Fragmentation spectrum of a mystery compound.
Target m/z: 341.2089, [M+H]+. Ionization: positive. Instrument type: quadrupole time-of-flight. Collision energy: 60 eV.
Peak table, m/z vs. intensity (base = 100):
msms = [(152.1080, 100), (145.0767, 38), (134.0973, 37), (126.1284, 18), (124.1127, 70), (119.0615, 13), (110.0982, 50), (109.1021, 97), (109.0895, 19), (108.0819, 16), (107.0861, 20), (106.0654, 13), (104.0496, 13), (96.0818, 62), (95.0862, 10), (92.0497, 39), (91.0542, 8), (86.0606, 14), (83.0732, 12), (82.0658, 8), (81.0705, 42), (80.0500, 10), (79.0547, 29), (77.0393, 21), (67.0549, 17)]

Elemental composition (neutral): C18H24N6O. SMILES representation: c1ccc(-n2nnnc2C(C)NC(=O)N2CCCC3CCCC32)cc1.
